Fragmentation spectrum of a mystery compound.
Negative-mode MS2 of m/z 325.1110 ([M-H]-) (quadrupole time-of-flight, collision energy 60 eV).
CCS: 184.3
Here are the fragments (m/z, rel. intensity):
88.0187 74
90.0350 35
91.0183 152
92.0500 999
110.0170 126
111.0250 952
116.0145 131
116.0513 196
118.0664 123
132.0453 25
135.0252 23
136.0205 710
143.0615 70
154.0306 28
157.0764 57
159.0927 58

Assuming [M-H]-, subtracting the adduct gives 325.1110 + 1.0073 = 326.1183 Da for the neutral.
56 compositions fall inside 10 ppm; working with C17H15FN4O2 (+1.1 ppm; RDBE 12).
Consistent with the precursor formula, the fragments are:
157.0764 C10H9N2-, loss of C7H5FN2O2
143.0615 C9H7N2-, loss of C8H7FN2O2
136.0205 C7H3FNO-, loss of C10H11N3O
118.0664 C8H8N-, loss of C9H6FN3O2
116.0145 C7H2NO-, loss of C10H12FN3O
111.0250 C6H4FO-, loss of C11H10N4O
92.0500 C6H6N-, loss of C11H8FN3O2
91.0183 C6H3O-, loss of C11H11FN4O
88.0187 C6H2N-, loss of C11H12FN3O2
Interpreted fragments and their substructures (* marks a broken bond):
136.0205 *NC(=O)c1ccc(*)cc1F
111.0250 *c1ccc(O)cc1F
91.0183 *c1ccc(O)cc1*
The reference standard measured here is 2-fluoro-4-hydroxy-N-[1-(1-phenyl-1H-1,2,3-triazol-4-yl)ethyl]benzamide, C17H15FN4O2, CC(NC(=O)c1ccc(O)cc1F)c1cn(-c2ccccc2)nn1.
